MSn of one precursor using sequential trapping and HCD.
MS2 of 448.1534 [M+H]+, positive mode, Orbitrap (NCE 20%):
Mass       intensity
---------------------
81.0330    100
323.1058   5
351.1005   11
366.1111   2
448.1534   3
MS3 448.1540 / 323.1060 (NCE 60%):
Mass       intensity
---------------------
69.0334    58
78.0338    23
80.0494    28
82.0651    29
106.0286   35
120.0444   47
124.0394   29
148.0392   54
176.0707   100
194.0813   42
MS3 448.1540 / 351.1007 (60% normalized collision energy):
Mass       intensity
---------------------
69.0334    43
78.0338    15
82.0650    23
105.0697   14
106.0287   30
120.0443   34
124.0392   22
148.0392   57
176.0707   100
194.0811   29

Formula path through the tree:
C21H26N3O6S+, minus C6H7NO2 gives C15H19N2O4S+
C21H26N3O6S+, minus C5H7NO gives C16H19N2O5S+
{"formula": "C21H25N3O6S", "smiles": "CCC1Oc2ccc(S(=O)(=O)N3CCC(C(=O)NCc4ccco4)CC3)cc2NC1=O", "name": "1-[(2-ETHYL-3-OXO-3,4-DIHYDRO-2H-1,4-BENZOXAZIN-6-YL)SULFONYL]-N-[(FURAN-2-YL)METHYL]PIPERIDINE-4-CARBOXAMIDE"}
